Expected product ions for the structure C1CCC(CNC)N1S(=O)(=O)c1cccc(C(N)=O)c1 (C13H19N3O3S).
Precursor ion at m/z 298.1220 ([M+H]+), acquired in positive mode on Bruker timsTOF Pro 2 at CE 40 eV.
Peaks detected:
>30%: 92.0500 [C6H6N+], 103.0182 [C7H3O+], 120.0452 [C7H6NO+]
5-30%: 70.0651 [C4H8N+], 75.0233 [C6H3+], 82.0651 [C5H8N+], 84.0812 [C5H10N+], 96.0811 [C6H10N+], 98.0967 [C6H12N+], 184.0073 [C7H6NO3S+], 213.0340 [C8H9N2O3S+]
<5%: 83.0732 [C5H9N+], 166.9813 [C7H3O3S+], 267.0795 [C12H15N2O3S+]
